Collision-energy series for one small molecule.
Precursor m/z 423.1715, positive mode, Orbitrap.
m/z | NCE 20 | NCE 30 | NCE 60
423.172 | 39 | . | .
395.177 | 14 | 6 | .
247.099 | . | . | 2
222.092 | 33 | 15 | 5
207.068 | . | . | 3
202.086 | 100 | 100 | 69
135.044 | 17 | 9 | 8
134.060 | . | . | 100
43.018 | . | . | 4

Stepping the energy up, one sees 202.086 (C12H12NO2+) lose its lead to 134.060 (C8H8NO+).
1. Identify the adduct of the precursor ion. [M+H-H2O]+
2. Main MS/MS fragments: 395.177 C26H23N2O2+; 222.092 C15H12NO+; 202.086 C12H12NO2+; 135.044 C8H7O2+; 134.060 C8H8NO+
3. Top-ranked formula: C27H24N2O4
4. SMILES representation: COc1ccc(-c2nc(CN3C(=O)C(O)(c4ccc(C)cc4)c4ccccc43)c(C)o2)cc1
